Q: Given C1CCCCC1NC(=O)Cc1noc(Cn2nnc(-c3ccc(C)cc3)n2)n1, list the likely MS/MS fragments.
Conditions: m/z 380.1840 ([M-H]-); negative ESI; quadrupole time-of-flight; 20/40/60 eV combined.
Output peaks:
103.0555[4] / 131.0619[32] / 158.0617[11] / 159.0683[55] C8H7N4- / 165.1036[18] / 186.0677[7] / 199.0882[3] / 380.1850[100] C19H22N7O2-
Collision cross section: 194.6
